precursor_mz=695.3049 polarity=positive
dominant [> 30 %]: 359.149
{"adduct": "[2M+Na]+", "formula": "C19H20N4O2", "instrument": "Bruker timsTOF Pro 2", "collision_energy": "20 eV", "ccs": "251.0"}
